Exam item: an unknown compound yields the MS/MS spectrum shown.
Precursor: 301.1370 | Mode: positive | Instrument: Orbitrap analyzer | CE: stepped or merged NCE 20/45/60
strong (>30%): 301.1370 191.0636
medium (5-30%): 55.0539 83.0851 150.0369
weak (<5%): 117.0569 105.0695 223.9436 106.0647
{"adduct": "[M+H]+", "formula": "C17H20N2OS", "smiles": "Cc1nc(-c2cccc(NC(=O)C3CCCCC3)c2)cs1"}
